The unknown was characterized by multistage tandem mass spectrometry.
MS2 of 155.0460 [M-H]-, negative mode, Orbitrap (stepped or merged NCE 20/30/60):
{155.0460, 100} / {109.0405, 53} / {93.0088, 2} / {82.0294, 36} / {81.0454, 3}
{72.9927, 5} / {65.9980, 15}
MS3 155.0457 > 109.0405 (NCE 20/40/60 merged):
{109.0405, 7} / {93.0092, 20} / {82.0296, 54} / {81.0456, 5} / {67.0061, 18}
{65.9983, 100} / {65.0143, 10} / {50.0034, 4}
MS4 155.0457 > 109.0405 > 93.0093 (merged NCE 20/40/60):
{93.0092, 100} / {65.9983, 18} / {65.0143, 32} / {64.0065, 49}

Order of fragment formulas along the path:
C6H7N2O3- -(CH2O2)-> C5H5N2O- -(CH4)-> C4HN2O-
formula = C6H8N2O3
smiles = OC(C(=O)O)c1cnn(C)c1
